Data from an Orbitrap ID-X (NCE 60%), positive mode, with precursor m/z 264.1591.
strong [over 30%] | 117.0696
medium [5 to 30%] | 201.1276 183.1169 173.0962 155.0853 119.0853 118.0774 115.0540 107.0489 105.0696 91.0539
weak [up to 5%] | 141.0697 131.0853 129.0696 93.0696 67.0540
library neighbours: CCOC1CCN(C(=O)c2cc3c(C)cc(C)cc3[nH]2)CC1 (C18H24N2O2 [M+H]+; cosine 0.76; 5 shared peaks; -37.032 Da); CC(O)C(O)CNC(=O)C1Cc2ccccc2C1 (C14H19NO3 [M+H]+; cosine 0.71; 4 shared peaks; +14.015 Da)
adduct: [M+NH4]+
formula: C15H18O3
fragments: 201.1276 C14H17O+; 183.1169 C14H15+; 173.0962 C12H13O+; 155.0853 C12H11+; 118.0774 C9H10+; 117.0696 C9H9+; 107.0489 C7H7O+; 91.0539 C7H7+
diagnostic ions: 91.0539 = benzyl/tropylium
class: Phenylpropanoids and polyketides > Phenylpropanoic acids
groups: carboxylic acid; ketone; benzene ring
smiles: CC(C(=O)O)c1ccc(CC2CCCC2=O)cc1
name: Loxoprofen
